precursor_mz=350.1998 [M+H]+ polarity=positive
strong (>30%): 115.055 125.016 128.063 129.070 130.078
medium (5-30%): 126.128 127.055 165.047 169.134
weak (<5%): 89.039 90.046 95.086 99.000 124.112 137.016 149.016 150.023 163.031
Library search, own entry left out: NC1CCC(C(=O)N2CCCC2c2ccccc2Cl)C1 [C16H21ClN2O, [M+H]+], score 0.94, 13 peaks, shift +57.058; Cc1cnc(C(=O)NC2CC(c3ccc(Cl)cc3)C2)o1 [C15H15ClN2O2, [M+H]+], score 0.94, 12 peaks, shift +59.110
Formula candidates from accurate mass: C19H28ClN3O (+1.2 ppm), C14H28FN5O2S (-6.4 ppm), C14H25F6N3 (-7.9 ppm), C12H27N7O3S (+8.3 ppm); 27 CHNOPSFCl formulas within 10 ppm
What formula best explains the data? C19H28ClN3O
Fragment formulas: 169.134 C9H17N2O+; 130.078 C10H10+; 129.070 C10H9+; 128.063 C10H8+; 127.055 C10H7+; 126.128 C8H16N+; 125.016 C7H6Cl+; 115.055 C9H7+
What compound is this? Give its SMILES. N(C(=O)NCC1CCCCN(C)C1)C(c1ccc(Cl)cc1)C1CC1
What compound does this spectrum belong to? 3-[(4-chlorophenyl)(cyclopropyl)methyl]-1-[(1-methylazepan-3-yl)methyl]urea
Which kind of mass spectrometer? Bruker timsTOF Pro 2
Which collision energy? 60 eV
Collision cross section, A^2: 185.0
